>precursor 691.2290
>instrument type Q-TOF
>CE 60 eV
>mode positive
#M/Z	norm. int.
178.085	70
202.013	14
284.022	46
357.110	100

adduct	[2M+Na]+
formula	C16H19ClN4O2
fragments	284.022 C14H7ClN3O2+, 178.085 C8H13NNaO2+
smiles	CCN(CC)C(=O)CCC(=O)Nc1ccc2cc(Cl)cnc2n1
